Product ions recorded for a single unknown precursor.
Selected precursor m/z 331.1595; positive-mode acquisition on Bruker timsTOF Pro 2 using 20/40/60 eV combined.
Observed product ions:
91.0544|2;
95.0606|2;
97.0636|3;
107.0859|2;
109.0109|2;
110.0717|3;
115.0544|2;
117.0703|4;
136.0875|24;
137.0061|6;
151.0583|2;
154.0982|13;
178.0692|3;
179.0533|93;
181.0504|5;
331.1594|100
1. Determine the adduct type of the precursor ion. [M+H]+
2. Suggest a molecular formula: C17H22N4OS
3. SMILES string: Cc1nnc2n1CC(NC(=O)c1cc3c(s1)CCC(C)C3)CC2
